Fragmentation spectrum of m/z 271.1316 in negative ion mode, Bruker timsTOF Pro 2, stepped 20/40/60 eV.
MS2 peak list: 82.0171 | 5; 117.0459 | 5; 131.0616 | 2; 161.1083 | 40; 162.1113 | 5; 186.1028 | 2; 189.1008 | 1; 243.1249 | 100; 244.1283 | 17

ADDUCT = [M-H]-
FORMULA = C13H16N6O
SMILES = O=C(Cn1cnnn1)Nc1ccccc1N1CCCC1
NAME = N-[2-(pyrrolidin-1-yl)phenyl]-2-(1H-1,2,3,4-tetrazol-1-yl)acetamide
